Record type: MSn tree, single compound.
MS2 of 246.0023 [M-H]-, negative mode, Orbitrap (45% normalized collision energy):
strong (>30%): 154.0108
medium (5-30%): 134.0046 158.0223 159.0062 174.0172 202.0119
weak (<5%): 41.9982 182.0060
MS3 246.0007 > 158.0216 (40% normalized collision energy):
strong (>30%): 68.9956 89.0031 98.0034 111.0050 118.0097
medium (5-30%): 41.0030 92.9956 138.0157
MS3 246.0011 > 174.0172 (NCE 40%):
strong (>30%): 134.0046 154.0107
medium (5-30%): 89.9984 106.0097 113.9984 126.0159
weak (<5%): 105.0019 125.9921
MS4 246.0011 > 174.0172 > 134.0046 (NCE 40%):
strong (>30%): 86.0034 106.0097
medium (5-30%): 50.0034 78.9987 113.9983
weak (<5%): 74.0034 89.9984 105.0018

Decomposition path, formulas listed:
C9H3F3NO4- -(C2O4)-> C7H3F3N-
C9H3F3NO4- -(C2O3)-> C7H3F3NO- -(F2H2)-> C7HFNO-
FORMULA	C9H4F3NO4
SMILES	OC(=O)c1cc2c(C(F)(F)F)cc(=O)[nH]c2o1
